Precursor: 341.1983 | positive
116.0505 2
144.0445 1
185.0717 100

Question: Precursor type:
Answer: [M+H]+
Question: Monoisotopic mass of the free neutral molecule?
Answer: 340.1899
Question: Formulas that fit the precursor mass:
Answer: C16H25FN4O3 (-0.1 ppm), C18H29ClN2O2 (-2.2 ppm), C19H24N4O2 (+3.2 ppm), C14H22F2N8 (-7.4 ppm), C12H29FN6S2 (+9.1 ppm); 35 CHNOPSFCl formulas within 10 ppm
Question: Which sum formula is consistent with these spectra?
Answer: C19H24N4O2
Question: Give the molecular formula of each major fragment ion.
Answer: 185.0717 C11H9N2O+
Question: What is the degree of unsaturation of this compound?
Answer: 10
Question: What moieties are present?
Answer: amide; benzene ring; piperidine; pyrazole
Question: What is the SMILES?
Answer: CC(=O)NCC1CCN(C(=O)c2cn(-c3ccccc3)nc2C)CC1
Question: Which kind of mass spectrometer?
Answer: Bruker timsTOF Pro 2
Question: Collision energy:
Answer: 40 eV
Question: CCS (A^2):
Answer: 185.9
